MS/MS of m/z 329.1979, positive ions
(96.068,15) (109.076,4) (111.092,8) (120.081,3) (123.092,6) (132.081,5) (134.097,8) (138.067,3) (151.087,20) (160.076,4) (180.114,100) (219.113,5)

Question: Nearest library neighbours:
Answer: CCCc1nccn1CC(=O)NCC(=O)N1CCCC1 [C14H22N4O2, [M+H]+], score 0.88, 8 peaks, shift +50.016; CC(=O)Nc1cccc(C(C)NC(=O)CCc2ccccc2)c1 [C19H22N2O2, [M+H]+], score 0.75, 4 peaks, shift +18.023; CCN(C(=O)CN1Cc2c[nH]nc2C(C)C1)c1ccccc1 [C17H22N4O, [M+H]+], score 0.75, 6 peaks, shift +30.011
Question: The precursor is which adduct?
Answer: [M+H]+
Question: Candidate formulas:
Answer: C18H24N4O2 (+2.1 ppm), C13H30FN2O4P (-6.4 ppm), C13H22F2N8 (-8.9 ppm), C15H25F5N2 (-9.6 ppm); 29 CHNOPSFCl formulas within 10 ppm
Question: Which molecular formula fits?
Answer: C18H24N4O2
Question: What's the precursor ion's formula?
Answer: C18H25N4O2+
Question: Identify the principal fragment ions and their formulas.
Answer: 180.114 C9H14N3O+; 151.087 C8H11N2O+; 96.068 C5H8N2+
Question: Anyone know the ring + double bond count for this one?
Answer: 9
Question: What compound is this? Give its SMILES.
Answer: Cc1cccc(C)c1NC(=O)CNC(=O)Cn1ccnc1C(C)C
Question: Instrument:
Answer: Bruker timsTOF Pro 2
Question: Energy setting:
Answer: 40 eV
Question: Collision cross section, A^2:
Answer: 183.8
